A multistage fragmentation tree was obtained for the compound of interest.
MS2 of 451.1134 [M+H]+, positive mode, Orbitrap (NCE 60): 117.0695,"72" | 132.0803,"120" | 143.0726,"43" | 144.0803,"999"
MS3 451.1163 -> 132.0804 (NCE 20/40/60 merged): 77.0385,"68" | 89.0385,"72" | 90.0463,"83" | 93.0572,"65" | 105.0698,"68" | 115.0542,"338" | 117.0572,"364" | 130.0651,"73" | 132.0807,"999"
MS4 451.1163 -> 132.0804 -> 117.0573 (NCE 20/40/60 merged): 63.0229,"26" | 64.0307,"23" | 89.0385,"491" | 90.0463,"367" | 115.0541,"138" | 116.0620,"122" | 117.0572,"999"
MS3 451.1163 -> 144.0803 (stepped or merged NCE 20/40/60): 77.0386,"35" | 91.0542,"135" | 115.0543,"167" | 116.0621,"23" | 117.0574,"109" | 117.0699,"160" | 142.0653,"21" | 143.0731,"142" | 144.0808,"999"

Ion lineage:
C21H24FN2O4S2+ -(C12H14FNO4S2)-> C9H10N+ -(CH3)-> C8H7N+
C21H24FN2O4S2+ -(C11H14FNO4S2)-> C10H10N+
Formula	C21H23FN2O4S2
Smiles	Cc1cc(S(=O)(=O)C2CS(=O)(=O)CC2NCCc2c[nH]c3ccccc23)ccc1F
